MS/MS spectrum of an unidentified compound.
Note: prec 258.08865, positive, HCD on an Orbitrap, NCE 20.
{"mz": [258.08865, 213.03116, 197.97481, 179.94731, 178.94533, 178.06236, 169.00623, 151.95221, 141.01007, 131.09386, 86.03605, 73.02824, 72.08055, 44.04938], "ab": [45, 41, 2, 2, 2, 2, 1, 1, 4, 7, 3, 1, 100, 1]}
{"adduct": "[M+H]+", "formula": "C12H16ClNO3", "groups": "ester, tertiary amine, benzene ring, aryl chloride", "smiles": "CN(C)CCOC(=O)COc1ccc(Cl)cc1", "name": "meclofenoxate"}
